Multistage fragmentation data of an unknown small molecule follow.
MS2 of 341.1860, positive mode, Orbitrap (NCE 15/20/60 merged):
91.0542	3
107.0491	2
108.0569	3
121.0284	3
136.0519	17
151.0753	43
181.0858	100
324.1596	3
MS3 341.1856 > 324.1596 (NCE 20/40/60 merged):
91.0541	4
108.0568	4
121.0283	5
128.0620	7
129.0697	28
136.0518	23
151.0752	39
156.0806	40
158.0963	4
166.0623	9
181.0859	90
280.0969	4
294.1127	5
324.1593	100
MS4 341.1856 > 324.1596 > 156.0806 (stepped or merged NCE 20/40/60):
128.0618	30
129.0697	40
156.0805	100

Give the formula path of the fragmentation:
C20H25N2O3+ -(H3N)-> C20H22NO3+ -(C9H12O3)-> C11H10N+
1. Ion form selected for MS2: [M+H]+
2. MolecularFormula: C20H24N2O3
3. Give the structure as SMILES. COc1cc(OC)c(OC)cc1CNCCc1c[nH]c2ccccc12
